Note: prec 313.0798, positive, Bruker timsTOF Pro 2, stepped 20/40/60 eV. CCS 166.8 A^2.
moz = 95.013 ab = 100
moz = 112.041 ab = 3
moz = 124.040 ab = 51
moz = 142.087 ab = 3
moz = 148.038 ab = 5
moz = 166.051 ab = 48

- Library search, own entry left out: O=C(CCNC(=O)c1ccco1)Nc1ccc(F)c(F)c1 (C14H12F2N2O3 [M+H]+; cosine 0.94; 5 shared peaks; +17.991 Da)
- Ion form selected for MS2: [M+H]+
- What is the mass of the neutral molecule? 312.0722
- Formulas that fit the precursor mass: C14H11F3N2O3 (+1.1 ppm), C11H13ClN6O3 (-4.0 ppm), C16H12N2O5 (-6.7 ppm), C8H16ClF3N2O5 (+8.1 ppm); 74 CHNOPSFCl formulas within 10 ppm
- From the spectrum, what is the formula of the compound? C14H11F3N2O3
- Enter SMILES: O=C(CCNC(=O)c1ccco1)Nc1ccc(F)c(F)c1F
- Name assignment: 3-[(furan-2-yl)formamido]-N-(2,3,4-trifluorophenyl)propanamide
